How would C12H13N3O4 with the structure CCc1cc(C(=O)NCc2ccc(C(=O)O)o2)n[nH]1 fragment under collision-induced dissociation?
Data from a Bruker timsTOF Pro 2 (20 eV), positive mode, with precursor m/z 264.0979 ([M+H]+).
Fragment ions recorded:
intense, 30-100%: 125.024 [C6H5O3+]
moderate, 5-30%: 123.056 [C6H7N2O+] 246.088 [C12H12N3O3+]
faint, 0-5%: 97.029 [C5H5O2+] 247.072 [C12H11N2O4+]
